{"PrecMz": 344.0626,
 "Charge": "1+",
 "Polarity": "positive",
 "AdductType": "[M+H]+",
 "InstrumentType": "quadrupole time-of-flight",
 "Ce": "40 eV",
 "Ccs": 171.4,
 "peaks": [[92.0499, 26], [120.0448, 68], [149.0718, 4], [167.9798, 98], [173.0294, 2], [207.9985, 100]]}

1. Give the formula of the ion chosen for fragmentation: C17H15ClN3OS+
2. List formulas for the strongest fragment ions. 207.9985 C10H7ClNS+; 149.0718 C8H9N2O+; 120.0448 C7H6NO+; 92.0499 C6H6N+
3. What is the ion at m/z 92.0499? C6H6N+
4. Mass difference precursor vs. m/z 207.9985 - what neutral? C7H8N2O
5. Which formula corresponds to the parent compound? C17H14ClN3OS
6. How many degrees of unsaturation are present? 12
7. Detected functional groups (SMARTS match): amide; benzene ring; pyridine; thiazole; aryl chloride
8. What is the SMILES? O=C(Cc1cccnc1)NCc1nc(-c2ccc(Cl)cc2)cs1
